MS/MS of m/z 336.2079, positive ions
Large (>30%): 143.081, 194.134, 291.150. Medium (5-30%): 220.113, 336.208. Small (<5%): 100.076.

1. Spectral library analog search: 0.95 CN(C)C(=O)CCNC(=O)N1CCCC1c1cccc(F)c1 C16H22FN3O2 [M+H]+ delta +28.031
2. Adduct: [M+H]+
3. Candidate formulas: C18H26FN3O2 (-0.8 ppm), C13H27ClFN7 (+1.7 ppm), C21H25N3O (+2.6 ppm), C13H26F5N3O (+3.0 ppm); 11 CHNOPSFCl formulas within 5 ppm
4. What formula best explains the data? C18H26FN3O2
5. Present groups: amide, urea, benzene ring, piperidine, aryl fluoride
6. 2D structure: CN(C)C(=O)CCNC(=O)N1CCC(Cc2cccc(F)c2)CC1
7. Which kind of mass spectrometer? Orbitrap ID-X
8. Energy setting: NCE 20
